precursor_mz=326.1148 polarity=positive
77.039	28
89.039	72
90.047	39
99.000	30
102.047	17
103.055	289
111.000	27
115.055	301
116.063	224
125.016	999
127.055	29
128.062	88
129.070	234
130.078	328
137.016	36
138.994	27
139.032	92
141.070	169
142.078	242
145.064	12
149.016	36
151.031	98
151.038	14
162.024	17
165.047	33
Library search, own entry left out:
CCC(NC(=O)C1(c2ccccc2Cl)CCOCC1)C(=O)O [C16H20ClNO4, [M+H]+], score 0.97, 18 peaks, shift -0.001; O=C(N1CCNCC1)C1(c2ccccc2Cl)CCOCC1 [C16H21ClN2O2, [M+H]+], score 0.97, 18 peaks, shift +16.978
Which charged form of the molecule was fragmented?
[M+H]+
Which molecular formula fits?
C16H20ClNO4
Formula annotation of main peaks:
130.078 C10H10+; 125.016 C7H6Cl+; 115.055 C9H7+
Which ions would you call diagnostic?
125.016 = chlorobenzyl
Predicted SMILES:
CC(CNC(=O)C1(c2ccccc2Cl)CCOCC1)C(=O)O
Instrument:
Bruker timsTOF Pro 2
CE:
60 eV
CCS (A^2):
165.4
